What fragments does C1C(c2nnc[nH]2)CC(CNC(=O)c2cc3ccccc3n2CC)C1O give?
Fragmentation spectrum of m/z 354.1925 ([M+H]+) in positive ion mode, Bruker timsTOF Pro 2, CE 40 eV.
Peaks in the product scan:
172.076:1.00 = C11H10NO+ / 154.066:0.25 = C11H8N+ / 144.081:0.19 = C10H10N+ / 146.097:0.12 = C10H12N+ / 148.087:0.11 = C8H10N3+ / 118.066:0.05 = C8H8N+
CCS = 189.8
